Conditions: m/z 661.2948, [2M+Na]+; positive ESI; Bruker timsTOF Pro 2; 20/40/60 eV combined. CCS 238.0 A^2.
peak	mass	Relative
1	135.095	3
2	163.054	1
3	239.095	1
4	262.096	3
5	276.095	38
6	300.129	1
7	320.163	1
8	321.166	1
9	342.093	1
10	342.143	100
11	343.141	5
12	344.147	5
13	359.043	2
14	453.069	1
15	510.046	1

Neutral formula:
C16H21N3O4
Deduced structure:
COCc1nc(C2COCCN2C(=O)C2CC3C=CC2C3)no1
Name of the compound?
4-{bicyclo[2.2.1]hept-5-ene-2-carbonyl}-3-[5-(methoxymethyl)-1,2,4-oxadiazol-3-yl]morpholine
